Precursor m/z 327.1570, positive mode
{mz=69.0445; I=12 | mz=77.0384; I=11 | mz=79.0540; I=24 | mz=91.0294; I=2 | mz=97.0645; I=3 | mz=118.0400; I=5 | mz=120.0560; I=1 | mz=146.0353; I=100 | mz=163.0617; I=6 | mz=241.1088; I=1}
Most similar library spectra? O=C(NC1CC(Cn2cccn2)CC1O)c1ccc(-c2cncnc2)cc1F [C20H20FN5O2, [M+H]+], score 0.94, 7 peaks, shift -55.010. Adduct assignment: [M+H]+. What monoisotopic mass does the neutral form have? 326.1491. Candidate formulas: C16H18N6O2 (+1.8 ppm), C15H31ClOS2 (-2.3 ppm), C20H22O4 (-6.4 ppm), C24H19F (+8.1 ppm), C14H28Cl2N2O2 (-9.4 ppm); 47 CHNOPSFCl formulas within 10 ppm. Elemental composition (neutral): C16H18N6O2. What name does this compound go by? rac-N-[(1R,2R)-2-hydroxy-4-[(1H-pyrazol-1-yl)methyl]cyclopentyl]-[1,2,4]triazolo[1,5-a]pyridine-6-carboxamide. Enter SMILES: O=C(NC1CC(Cn2cccn2)CC1O)c1ccc2ncnn2c1. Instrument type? Bruker timsTOF Pro 2. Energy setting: 40 eV. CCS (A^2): 180.0.
